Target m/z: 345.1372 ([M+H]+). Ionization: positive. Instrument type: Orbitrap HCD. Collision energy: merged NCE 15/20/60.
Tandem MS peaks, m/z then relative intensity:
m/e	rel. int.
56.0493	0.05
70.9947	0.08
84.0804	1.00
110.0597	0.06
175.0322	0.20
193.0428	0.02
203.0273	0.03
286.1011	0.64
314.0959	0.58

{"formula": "C17H20N4O2S", "smiles": "CNC(=O)C1CCCCN1C(=O)Cc1csc(-c2cccnc2)n1"}
